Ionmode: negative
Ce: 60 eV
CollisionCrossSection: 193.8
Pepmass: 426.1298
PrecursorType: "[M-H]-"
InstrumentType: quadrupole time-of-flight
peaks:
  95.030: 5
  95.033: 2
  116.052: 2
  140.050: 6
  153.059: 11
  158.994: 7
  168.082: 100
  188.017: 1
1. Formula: C22H22FN3O3S
2. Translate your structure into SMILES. CN(CC(=O)N1CC=C(c2c[nH]c3ccccc23)CC1)S(=O)(=O)c1ccc(F)cc1
